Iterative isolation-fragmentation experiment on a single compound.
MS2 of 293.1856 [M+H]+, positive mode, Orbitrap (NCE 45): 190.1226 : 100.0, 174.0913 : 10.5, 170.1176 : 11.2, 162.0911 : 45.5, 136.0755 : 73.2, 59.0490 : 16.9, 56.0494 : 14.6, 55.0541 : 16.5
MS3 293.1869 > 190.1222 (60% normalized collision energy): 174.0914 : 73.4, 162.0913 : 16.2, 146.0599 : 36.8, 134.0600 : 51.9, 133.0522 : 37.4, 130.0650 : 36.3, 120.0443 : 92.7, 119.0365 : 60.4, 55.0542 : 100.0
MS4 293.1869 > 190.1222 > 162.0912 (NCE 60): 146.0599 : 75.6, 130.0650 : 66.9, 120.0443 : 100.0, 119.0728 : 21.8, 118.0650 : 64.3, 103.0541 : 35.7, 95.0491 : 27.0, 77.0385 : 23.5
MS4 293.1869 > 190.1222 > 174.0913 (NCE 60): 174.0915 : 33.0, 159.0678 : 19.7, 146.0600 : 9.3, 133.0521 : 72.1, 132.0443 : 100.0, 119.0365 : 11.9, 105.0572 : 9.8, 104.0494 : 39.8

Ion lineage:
C16H25N2O3+ -(C4H9NO2)-> C12H16NO+ -(C2H4)-> C10H12NO+
C16H25N2O3+ -(C4H9NO2)-> C12H16NO+ -(CH4)-> C11H12NO+
- Anyone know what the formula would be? C16H24N2O3
- Annotated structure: COc1ccccc1N1CCC(NC(=O)C(C)OC)CC1
